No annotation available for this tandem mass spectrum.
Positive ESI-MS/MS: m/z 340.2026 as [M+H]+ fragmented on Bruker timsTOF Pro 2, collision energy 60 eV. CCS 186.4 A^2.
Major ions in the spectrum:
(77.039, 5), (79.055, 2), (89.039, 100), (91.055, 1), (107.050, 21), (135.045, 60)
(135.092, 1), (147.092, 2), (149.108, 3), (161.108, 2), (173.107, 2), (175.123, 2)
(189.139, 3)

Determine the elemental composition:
C20H25N3O2
Output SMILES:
O=C(c1cccc(CO)c1)N1CCCC(c2ncc3n2CCCC3)C1
